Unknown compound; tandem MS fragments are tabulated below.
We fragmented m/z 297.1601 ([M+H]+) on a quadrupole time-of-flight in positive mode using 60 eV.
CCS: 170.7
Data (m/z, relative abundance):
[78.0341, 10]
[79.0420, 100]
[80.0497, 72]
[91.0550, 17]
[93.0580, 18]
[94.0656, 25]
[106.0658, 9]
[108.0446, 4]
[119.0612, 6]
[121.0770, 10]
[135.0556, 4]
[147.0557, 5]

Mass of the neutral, [M+H]+ basis: 297.1601 - 1.0073 = 296.1528 Da
Exam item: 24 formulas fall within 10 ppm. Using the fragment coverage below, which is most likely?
C11H20N8S -1.1 ppm, 100%
C18H20N2O2 +1.2 ppm, 100%
C15H21FN2O3 -2.7 ppm, 100%
C13H21ClN6 +4.1 ppm, 100%
C11H17FN8O +6.4 ppm, 100%
Coverage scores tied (C18H20N2O2, C11H20N8S); formula set to C18H20N2O2 (+1.2 ppm, RDBE 10).
Diagnostic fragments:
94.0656 C6H8N+, loss of C12H13NO2
93.0580 C6H7N+, loss of C12H14NO2
91.0550 C7H7+, loss of C11H14N2O2; benzyl/tropylium
80.0497 C5H6N+, loss of C13H15NO2
79.0420 C5H5N+, loss of C13H16NO2
Proposed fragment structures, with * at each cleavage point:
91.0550 *Cc1ccccc1
80.0497 *c1ccncc1
79.0420 *c1ccncc1
It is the C18H20N2O2 compound drawn as C1(CCc2ccccc2)CN(C(=O)c2ccncc2)CCO1.
